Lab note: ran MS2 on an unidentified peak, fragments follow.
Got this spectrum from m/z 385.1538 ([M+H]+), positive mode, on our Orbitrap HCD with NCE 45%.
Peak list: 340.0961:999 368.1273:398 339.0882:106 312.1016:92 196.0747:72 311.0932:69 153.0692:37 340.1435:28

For [M+H]+ the neutral molecule weighs 385.1538 - 1.0073 = 384.1465.
Mass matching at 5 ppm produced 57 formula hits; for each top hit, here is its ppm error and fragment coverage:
C19H21ClN6O 0.0 ppm, 100%
C18H21N6O2P +0.4 ppm, 100%
C16H24N4O5S -0.6 ppm, 100%
C14H18F2N8O3 -1.2 ppm, 100%
C24H20N2O3 -2.3 ppm, 100%
Coverage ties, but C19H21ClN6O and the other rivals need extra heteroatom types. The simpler C24H20N2O3 is right (-2.3 ppm; RDBE 16).
Diagnostic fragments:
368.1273 C24H18NO3+, loss of ammonia (H3N)
340.0961 C22H14NO3+, loss of C2H7N
339.0882 C22H13NO3+, loss of C2H8N
312.1016 C21H14NO2+, loss of C3H7NO
311.0932 C21H13NO2+, loss of C3H8NO
153.0692 C12H9+, loss of C12H12N2O3
Confirmed: c1(=Nc2ccc(-c3ccccc3)cc2)oc2c(OCC)cccc2cc1C(N)=O (C24H20N2O3).
